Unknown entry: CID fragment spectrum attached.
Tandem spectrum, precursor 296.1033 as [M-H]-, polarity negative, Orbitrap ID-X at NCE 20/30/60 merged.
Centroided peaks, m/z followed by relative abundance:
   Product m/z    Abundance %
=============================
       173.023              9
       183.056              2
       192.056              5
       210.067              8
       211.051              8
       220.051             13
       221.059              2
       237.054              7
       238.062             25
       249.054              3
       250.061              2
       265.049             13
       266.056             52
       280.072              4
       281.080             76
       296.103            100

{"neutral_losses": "CH3 (a methyl radical) to 281.080", "formula": "C16H15N3O3", "rdbe": "11", "smiles": "COc1cc2ncnc(Nc3ccc(O)cc3)c2cc1OC", "name": "JANEX-1"}
